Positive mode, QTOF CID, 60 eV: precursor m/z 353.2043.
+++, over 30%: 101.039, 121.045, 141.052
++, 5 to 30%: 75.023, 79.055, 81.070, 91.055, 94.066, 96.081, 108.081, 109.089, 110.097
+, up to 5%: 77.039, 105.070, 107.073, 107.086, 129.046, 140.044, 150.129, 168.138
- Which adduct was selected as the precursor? [M+H]+
- Which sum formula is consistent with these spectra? C19H26F2N2O2
- Deduced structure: CN1CCC(C2OCCC2C(=O)NCCc2c(F)cccc2F)CC1
